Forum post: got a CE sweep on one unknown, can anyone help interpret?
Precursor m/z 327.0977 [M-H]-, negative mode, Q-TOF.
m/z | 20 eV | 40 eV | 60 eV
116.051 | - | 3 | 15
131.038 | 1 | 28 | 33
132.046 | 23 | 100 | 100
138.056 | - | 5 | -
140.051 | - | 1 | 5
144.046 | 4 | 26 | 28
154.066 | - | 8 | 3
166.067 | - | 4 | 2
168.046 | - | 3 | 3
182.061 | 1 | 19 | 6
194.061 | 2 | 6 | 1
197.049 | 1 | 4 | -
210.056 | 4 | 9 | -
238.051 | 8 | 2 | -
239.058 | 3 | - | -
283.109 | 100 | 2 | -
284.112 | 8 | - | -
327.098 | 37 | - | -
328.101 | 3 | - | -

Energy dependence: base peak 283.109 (C16H15N2O3-) at low CE -> 132.046 (C8H6NO-) at high CE.
Question: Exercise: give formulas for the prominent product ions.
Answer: 283.109 C16H15N2O3-; 182.061 C12H8NO-; 144.046 C9H6NO-; 132.046 C8H6NO-; 131.038 C8H5NO-; 116.051 C8H6N-
Question: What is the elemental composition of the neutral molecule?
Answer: C17H16N2O5
Question: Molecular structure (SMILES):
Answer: CN(CC(=O)O)C(=O)c1occc1CN1C(=O)Cc2ccccc21
